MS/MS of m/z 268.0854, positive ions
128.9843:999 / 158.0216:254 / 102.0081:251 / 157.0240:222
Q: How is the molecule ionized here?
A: [M+H-H2O]+
Q: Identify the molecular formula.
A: C12H16ClN3O3
Q: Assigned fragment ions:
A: 128.9843 C4H2ClN2O+
Q: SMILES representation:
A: CCn1ncc(Cl)c1C(=O)NC1(CC(=O)O)CCC1
Q: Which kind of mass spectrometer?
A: Bruker timsTOF Pro 2
Q: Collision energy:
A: 40 eV
Q: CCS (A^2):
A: 154.9
